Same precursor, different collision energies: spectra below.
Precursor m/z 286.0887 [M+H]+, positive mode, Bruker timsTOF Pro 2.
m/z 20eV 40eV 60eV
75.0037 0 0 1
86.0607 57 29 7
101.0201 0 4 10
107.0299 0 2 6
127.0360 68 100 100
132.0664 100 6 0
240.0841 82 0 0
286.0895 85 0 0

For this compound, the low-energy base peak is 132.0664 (C5H10NO3+) and the high-energy base peak is 127.0360 (C7H5F2+).
{"fragments": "240.0841 C12H12F2NO2+; 132.0664 C5H10NO3+; 127.0360 C7H5F2+; 86.0607 C4H8NO+", "formula": "C13H13F2NO4", "smiles": "O=C(O)C1CN(C(=O)Cc2c(F)cccc2F)CCO1"}
